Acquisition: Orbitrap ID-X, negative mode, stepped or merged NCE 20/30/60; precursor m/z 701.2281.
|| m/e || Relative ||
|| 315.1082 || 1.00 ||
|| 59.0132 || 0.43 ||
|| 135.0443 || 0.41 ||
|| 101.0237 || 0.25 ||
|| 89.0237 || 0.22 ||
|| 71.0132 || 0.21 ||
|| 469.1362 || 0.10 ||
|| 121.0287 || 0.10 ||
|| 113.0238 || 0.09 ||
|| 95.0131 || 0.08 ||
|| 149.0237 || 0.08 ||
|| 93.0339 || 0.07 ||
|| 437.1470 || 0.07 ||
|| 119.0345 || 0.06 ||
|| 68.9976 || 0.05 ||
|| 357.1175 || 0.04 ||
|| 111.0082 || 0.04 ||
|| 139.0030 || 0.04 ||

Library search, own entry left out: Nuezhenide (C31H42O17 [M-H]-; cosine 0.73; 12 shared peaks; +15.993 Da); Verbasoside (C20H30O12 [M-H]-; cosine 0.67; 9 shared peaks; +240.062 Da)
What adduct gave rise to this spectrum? [M-H]-
Empirical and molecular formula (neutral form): C31H42O18
Which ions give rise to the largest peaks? 315.1082 C14H19O8-; 135.0443 C8H7O2-; 121.0287 C7H5O2-; 113.0238 C5H5O3-; 101.0237 C4H5O3-; 89.0237 C3H5O3-; 71.0132 C3H3O2-; 59.0132 C2H3O2-
Which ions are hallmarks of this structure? 113.0238 = hexuronic-acid or hexose ring fragment, 59.0132 = acetate or sugar cross-ring ion
How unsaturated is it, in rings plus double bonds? 11
Natural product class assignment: Terpenoids > Monoterpenoids
Structural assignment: CC=C1C(OC2OC(CO)C(O)C(O)C2O)OC=C(C(=O)OC)C1CC(=O)OCC1OC(OCCc2ccc(O)c(O)c2)C(O)C(O)C1O
Name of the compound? Neonuezhenide
Dominant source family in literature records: Oleaceae
